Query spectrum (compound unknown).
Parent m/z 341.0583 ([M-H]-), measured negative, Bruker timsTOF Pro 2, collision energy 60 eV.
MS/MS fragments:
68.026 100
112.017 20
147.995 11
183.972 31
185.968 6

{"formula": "C14H16Cl2N4O2", "smiles": "CC(C)C(O)CNC(=O)c1cnnn1-c1cccc(Cl)c1Cl", "name": "1-(2,3-dichlorophenyl)-N-(2-hydroxy-3-methylbutyl)-1H-1,2,3-triazole-5-carboxamide"}
